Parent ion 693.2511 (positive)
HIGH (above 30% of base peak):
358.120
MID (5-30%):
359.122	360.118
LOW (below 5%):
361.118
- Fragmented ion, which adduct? [2M+Na]+
- Elemental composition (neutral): C16H21N3O3S
- Instrument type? Bruker timsTOF Pro 2
- CE: 20/40/60 eV combined
- CCS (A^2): 247.4
